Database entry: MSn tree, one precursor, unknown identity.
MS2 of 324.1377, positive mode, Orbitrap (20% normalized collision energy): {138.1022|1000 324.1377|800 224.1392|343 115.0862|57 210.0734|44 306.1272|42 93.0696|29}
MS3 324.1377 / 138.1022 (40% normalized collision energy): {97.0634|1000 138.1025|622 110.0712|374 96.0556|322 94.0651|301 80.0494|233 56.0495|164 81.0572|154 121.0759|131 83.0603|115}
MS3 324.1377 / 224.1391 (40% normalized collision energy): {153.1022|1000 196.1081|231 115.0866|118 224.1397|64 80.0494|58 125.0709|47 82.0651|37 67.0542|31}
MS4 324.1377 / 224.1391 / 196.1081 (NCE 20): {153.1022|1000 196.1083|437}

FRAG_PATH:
C15H22N3O3S+, minus C8H10O3S gives C7H12N3+
adduct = [M+H]+
formula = C15H21N3O3S
smiles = Cc1c(NC(=O)C2CC23CCS(=O)(=O)CC3)n[nH]c1C1CC1
